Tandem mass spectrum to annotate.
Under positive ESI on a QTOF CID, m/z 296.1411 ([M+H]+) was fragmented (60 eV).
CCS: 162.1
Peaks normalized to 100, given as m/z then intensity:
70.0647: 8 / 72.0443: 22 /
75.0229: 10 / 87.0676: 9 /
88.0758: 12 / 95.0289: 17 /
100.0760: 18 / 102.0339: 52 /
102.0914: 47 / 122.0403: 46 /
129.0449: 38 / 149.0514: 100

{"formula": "C14H18FN3O3", "smiles": "COCCN(CC(=O)OC)Cc1nc2c(F)cccc2[nH]1"}
